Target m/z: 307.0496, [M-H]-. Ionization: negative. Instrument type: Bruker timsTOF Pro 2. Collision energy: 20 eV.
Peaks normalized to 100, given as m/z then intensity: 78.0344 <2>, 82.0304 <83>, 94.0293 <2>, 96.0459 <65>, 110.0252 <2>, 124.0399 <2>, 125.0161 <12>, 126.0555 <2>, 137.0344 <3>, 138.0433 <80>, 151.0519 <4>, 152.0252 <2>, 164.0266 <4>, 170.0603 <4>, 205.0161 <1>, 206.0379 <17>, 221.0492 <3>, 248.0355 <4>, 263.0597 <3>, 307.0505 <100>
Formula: C14H13ClN2O4
Smiles: Cc1cc(C(=O)N(CC(=O)O)Cc2ccccc2Cl)no1
